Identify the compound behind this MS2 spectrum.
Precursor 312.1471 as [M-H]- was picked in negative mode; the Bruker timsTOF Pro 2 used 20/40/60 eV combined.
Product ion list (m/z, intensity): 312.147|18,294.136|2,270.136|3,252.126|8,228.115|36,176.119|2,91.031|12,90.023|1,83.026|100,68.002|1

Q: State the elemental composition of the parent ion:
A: C16H18N5O2-
Q: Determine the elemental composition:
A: C16H19N5O2
Q: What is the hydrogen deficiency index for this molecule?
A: 10
Q: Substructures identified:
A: amide; nitrile
Q: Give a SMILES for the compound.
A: Cc1nc(C2(NC(=O)c3cc(C#N)c[nH]3)CCCCCC2)no1
